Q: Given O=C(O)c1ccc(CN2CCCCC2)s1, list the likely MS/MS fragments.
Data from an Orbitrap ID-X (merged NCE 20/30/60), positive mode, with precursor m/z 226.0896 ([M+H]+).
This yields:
>30%: 113.0053 / 141.0003 / 226.0897 | 5-30%: 53.0384 / 84.0805 / 85.0103 / 97.0104 | <5%: 44.9792
